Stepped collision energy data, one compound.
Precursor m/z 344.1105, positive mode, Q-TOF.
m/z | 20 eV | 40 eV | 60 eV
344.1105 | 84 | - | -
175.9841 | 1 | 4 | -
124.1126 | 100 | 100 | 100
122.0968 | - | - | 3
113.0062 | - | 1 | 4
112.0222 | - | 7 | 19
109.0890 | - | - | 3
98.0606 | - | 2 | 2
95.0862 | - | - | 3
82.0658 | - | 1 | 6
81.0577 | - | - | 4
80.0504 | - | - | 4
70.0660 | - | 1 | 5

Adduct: [M+H]+
Fragments: 124.1126 C8H14N+; 112.0222 C5H6NS+
Formula: C14H21N3O3S2
Smiles: NS(=O)(=O)c1ccc(CNC(=O)C(C2CC2)N2CCCC2)s1
